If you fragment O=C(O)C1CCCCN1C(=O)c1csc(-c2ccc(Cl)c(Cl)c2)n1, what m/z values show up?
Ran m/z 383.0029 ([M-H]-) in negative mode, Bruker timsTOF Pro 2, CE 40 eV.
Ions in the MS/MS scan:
168.049/1.00; 193.044/0.03 (C9H9N2OS-); 214.937/0.08; 227.943/0.04 (C9H4Cl2NS-); 267.060/0.03 (C15H11N2OS-)
311.018/0.24 (C14H13Cl2N2S-); 339.013/0.27 (C15H13Cl2N2OS-); 364.991/0.04 (C16H11Cl2N2O2S-)
